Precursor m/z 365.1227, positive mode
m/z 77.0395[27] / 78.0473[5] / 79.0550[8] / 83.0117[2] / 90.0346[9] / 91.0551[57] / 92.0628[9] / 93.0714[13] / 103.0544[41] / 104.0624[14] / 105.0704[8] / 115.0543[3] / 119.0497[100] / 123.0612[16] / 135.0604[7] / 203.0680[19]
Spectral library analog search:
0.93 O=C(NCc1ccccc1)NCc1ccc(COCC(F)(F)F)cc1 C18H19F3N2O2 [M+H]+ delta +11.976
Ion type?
[M+H]+
Candidate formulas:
C17H15F3N4O2 (+2.0 ppm), C16H26Cl2N2OS (+3.1 ppm), C9H23Cl2FN8S (+7.3 ppm); 117 CHNOPSFCl formulas within 10 ppm
Give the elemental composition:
C17H15F3N4O2
Major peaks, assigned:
203.0680 C10H10F3O+; 119.0497 C8H7O+; 105.0704 C8H9+; 103.0544 C8H7+; 77.0395 C3H6FO+
Enter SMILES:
O=C(NCc1ccc(COCC(F)(F)F)cc1)c1ccc2[nH]nnc2c1
Instrument:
Bruker timsTOF Pro 2
Which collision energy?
60 eV
CCS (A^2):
255.8
